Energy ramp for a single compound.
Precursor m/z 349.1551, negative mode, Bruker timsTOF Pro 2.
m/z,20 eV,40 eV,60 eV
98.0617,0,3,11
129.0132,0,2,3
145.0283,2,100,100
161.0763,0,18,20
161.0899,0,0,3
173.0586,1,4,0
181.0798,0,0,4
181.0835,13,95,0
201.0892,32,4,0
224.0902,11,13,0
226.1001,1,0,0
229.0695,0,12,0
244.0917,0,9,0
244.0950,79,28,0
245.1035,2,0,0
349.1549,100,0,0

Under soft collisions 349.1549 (C19H20F3N2O-) leads; under hard collisions 145.0283 (C7H4F3-) leads.
Which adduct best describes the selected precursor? [M-H]-. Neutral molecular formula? C19H21F3N2O. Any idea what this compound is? 3-amino-2-methyl-3-phenyl-N-{1-[3-(trifluoromethyl)phenyl]ethyl}propanamide. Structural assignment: CC(NC(=O)C(C)C(N)c1ccccc1)c1cccc(C(F)(F)F)c1.
